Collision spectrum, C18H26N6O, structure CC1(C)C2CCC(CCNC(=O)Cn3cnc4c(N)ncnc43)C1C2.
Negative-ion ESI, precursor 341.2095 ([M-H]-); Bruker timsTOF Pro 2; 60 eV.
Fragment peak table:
94.043 142
119.035 375 C5H3N4-
121.052 160 C5H5N4-
132.044 232
133.040 252
134.048 999 C5H4N5-
148.061 122
CCS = 190.8
